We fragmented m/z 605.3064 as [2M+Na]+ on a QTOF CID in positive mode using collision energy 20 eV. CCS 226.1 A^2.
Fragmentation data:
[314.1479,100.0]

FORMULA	C15H21N3O3
PRECURSOR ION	C30H42N6NaO6+
